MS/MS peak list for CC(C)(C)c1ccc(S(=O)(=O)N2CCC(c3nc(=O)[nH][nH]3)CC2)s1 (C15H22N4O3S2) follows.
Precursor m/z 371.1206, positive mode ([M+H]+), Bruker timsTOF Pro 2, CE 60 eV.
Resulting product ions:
| m/z | rel. int. | ion |
|---|---|---|
| 77.0396 | 34 |  |
| 79.0551 | 24 |  |
| 80.0504 | 8 | C5H6N+ |
| 82.0661 | 69 | C5H8N+ |
| 86.0361 | 8 | C2H4N3O+ |
| 91.0551 | 63 |  |
| 93.0707 | 25 |  |
| 97.0116 | 16 |  |
| 99.0271 | 17 |  |
| 103.0549 | 14 |  |
| 105.0707 | 32 |  |
| 111.0273 | 22 |  |
| 112.0337 | 11 |  |
| 112.0512 | 15 | C4H6N3O+ |
| 113.0454 | 7 |  |
| 124.0347 | 11 | C7H8S+ |
| 125.0422 | 7 | C7H9S+ |
| 127.0583 | 100 | C7H11S+ |
| 138.0666 | 13 | C6H8N3O+ |
| 167.0934 | 7 | C7H11N4O+ |
